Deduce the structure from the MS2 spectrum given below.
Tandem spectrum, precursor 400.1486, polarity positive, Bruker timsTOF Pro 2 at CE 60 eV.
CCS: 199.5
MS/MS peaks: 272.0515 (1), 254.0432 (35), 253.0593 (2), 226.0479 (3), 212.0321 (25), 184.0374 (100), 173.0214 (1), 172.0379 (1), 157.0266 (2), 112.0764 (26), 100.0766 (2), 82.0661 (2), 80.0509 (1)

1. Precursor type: [M+H]+
2. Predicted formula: C18H20F3N3O4
3. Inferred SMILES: Cc1oc(-c2cccc(C(F)(F)F)c2)nc1C(=O)NCC1(CO)COCCN1
